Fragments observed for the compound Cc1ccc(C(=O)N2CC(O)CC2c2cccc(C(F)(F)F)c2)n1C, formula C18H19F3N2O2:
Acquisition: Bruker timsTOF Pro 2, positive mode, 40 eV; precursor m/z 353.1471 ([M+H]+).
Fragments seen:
Strong | 122.0604 [C7H8NO+]
Medium | 177.0517 / 153.0517 / 173.0577 [C9H8F3+] / 86.0239 [C3H4NO2+]
Weak | 94.0656 [C6H8N+] / 197.0578 [C11H8F3+] / 133.0454 [C9H6F+]
Ion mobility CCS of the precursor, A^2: 176.7
